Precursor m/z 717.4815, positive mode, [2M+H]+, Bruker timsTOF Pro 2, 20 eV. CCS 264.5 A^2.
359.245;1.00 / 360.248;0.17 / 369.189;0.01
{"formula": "C20H30N4O2", "fragments": "359.245 C20H31N4O2+"}
